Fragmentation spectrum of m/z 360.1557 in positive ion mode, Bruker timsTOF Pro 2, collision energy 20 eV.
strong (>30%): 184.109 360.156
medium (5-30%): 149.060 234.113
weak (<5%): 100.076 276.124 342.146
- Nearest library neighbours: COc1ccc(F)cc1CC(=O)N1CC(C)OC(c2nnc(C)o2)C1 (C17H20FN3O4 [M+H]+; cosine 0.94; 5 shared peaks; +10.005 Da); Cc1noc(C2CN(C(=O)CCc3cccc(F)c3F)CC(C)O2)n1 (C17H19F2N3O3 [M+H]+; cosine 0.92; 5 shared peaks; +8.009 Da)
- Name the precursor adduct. [M+H]+
- What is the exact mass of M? 359.1481
- Possible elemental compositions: C9H23F2N9S2 (-0.5 ppm), C18H21N3O5 (+0.8 ppm), C19H25N3S2 (-1.6 ppm), C12H30N3O3PS2 (+5.0 ppm), C13H25Cl2F2N5 (+8.1 ppm); 71 CHNOPSFCl formulas within 10 ppm
- Proposed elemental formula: C18H21N3O5
- Parent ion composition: C18H22N3O5+
- Assign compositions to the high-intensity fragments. 234.113 C13H16NO3+, 184.109 C8H14N3O2+, 149.060 C9H9O2+, 100.076 C5H10NO+
- Structure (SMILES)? o1c(C)nnc1C1CN(C(=O)Cc2ccc3c(c2)OCCO3)CC(C)O1
